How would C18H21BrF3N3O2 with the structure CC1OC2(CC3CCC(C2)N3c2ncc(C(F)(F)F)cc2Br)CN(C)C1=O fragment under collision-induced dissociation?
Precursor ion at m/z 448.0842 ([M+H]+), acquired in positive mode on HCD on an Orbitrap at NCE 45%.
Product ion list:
58.065 : 271 (C3H8N+)
105.069 : 999 (C8H9+)
136.112 : 943 (C9H14N+)
140.070 : 223 (C7H10NO2+)
208.133 : 254 (C12H18NO2+)
240.958 : 275 (C6H5BrF3N2+)
307.005 : 338 (C11H11BrF3N2+)
345.021 : 534 (C14H13BrF3N2+)
